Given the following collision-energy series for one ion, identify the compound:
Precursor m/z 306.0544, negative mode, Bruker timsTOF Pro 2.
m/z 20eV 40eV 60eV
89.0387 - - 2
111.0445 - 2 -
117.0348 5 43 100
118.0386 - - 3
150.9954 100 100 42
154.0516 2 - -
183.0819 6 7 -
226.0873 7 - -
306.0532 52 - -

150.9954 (C8H4ClO-) dominates at low energy and 117.0348 (C8H5O-) at high energy.
ADDUCT	[M-H]-
FRAGMENTS	150.9954 C8H4ClO-, 117.0348 C8H5O-
FORMULA	C15H14ClNO4
SMILES	CC(NC(=O)c1oc2ccccc2c1Cl)(C(=O)O)C1CC1
